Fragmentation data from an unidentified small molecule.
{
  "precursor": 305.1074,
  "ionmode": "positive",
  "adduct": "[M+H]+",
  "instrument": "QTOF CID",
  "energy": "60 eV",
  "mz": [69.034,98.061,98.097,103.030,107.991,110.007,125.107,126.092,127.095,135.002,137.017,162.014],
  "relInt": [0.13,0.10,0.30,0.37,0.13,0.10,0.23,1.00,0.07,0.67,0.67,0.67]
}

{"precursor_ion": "C14H17N4O2S+", "fragments": "162.014 C7H4N3S+, 137.017 C6H5N2S+, 135.002 C6H3N2S+, 126.092 C7H12NO+, 125.107 C7H13N2+, 103.030 C6H3N2+, 98.097 C6H12N+, 69.034 C4H5O+", "formula": "C14H16N4O2S", "rdbe": "9", "groups": "amide; lactam; pyridine; thiazole", "smiles": "CC(CN1CCCC1=O)NC(=O)c1nc2cccnc2s1"}
